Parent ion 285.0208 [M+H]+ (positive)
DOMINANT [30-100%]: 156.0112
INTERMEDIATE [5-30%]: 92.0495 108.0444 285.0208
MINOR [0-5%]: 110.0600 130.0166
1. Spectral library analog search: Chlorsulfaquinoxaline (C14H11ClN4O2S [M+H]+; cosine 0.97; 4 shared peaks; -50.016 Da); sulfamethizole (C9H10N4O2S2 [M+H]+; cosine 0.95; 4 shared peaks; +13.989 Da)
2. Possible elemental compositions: C10H9ClN4O2S (+0.2 ppm), C12H6F2O6 (+1.0 ppm), C10H6ClF5N2 (-1.6 ppm); 27 CHNOPSFCl formulas within 5 ppm
3. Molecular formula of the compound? C10H9ClN4O2S
4. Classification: Benzene and substituted derivatives / Benzenesulfonamides
5. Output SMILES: O=S(=O)(Nc1ccc(Cl)nn1)c1ccc(N)cc1
6. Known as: Sulfachloropyridazine
7. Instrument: Orbitrap ID-X
8. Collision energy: NCE 20%
